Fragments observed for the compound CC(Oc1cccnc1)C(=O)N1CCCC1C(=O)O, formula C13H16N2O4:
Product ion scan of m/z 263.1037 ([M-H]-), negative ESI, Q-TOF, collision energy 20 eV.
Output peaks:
LARGE (>30%): m/z 94.030 [C5H4NO-]
MEDIUM (5-30%): m/z 120.044 [C7H6NO-], 148.041 [C8H6NO2-], 263.104 [C13H15N2O4-]
Collision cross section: 161.2
